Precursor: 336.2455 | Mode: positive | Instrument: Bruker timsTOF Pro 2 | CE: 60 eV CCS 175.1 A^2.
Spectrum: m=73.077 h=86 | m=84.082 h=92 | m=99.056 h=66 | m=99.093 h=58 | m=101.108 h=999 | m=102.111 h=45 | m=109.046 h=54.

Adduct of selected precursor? [M+H]+
State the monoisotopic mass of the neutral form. 335.2373
Parent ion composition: C19H31FN3O+
Interpreted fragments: 101.108 C5H13N2+, 99.093 C5H11N2+, 99.056 C4H7N2O+, 84.082 C5H10N+, 73.077 C3H9N2+
Peak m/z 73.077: C3H9N2+
Determine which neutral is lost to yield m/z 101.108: C14H18FNO
What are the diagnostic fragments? 109.046 = fluorobenzyl
Anyone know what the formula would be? C19H30FN3O
Unsaturation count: 6
Which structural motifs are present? tertiary amine, urea, benzene ring, aryl fluoride
Structure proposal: CC(Cc1ccc(F)cc1)NC(=O)N1CCCN(C(C)(C)C)CC1
